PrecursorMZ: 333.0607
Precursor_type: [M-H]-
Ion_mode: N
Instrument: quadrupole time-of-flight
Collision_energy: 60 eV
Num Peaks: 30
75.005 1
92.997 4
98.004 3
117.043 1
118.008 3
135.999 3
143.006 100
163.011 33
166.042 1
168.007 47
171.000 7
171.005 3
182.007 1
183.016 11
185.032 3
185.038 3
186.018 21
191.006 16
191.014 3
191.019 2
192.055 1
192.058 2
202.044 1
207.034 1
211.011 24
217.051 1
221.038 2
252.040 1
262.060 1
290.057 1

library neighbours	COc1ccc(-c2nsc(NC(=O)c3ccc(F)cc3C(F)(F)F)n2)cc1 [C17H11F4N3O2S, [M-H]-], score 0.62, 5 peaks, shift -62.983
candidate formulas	C15H9F3N4O2 (+0.6 ppm), C13H6N10O2 (+1.4 ppm), C12H16ClFN4O2S (+4.0 ppm), C9H19O11P (+4.4 ppm), C8H20FN4O3PS2 (-5.6 ppm); 102 CHNOPSFCl formulas within 10 ppm
formula	C15H9F3N4O2
fragments	211.011 C9H2F3N2O-; 168.007 C8HF3N-; 163.011 C8HF2N2-
smiles	N#Cc1ccc(NC(=O)c2ccc(C(N)=O)cn2)cc1C(F)(F)F
